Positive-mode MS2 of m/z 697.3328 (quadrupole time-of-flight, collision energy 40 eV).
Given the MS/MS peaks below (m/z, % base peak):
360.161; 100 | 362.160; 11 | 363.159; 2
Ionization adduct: [2M+Na]+
Proposed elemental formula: C18H27NO3S
